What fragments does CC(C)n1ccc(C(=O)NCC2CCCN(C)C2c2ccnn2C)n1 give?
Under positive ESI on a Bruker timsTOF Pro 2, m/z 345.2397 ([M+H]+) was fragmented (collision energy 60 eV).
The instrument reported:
**+++ > 30 %** 110.0967; 95.0243
**++ 5–30 %** 149.1077; 137.0713; 135.0922; 95.0608; 94.0654
**+ ≤ 5 %** 133.0760; 121.0767; 119.0626; 108.0809; 107.0731; 106.0651; 97.0886; 96.0808; 95.0729; 93.0576; 84.0813; 83.0606; 67.0544
Collision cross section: 184.6
